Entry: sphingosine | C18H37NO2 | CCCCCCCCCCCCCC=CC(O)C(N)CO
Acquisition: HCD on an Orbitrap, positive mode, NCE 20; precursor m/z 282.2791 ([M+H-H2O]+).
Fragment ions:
282.2794 999 C18H36NO+
252.2684 120 C17H34N+
264.2684 81 C18H34N+
56.0491 27 C3H6N+
83.0851 26 C6H11+
81.0694 24 C6H9+
95.0850 24 C7H11+
57.0695 20 C4H9+
